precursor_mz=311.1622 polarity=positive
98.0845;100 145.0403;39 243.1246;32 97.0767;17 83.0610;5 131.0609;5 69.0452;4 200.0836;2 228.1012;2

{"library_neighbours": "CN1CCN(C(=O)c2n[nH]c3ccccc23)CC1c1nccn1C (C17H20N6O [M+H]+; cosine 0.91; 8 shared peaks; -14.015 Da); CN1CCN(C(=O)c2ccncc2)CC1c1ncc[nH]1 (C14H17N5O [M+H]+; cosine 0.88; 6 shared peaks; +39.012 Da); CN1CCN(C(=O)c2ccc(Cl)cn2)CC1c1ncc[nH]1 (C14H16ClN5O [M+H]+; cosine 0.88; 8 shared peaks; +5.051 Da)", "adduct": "[M+H]+", "neutral_mass": "310.1542", "formula": "C16H18N6O", "fragments": "243.1246 C13H15N4O+, 145.0403 C8H5N2O+, 131.0609 C8H7N2+, 98.0845 C5H10N2+, 97.0767 C5H9N2+, 83.0610 C4H7N2+, 69.0452 C3H5N2+", "smiles": "CN1CCN(C(=O)c2n[nH]c3ccccc23)CC1c1ncc[nH]1", "instrument": "Bruker timsTOF Pro 2", "collision_energy": "40 eV", "ccs": "171.4"}
